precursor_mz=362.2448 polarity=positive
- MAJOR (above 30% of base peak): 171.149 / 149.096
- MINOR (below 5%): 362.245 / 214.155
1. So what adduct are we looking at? [M+H]+
2. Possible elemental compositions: C17H32FN3O4 (-0.4 ppm), C13H31N9OS (+0.8 ppm), C20H31N3O3 (+2.7 ppm), C18H28FN7 (-4.1 ppm), C20H31F4N (-4.8 ppm); 9 CHNOPSFCl formulas within 5 ppm
3. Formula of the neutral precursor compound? C20H31N3O3
4. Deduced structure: COc1ccc(C)cc1C(C)NC(=O)N1CCN(C2CCOCC2)CC1
5. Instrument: Orbitrap ID-X
6. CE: NCE 20
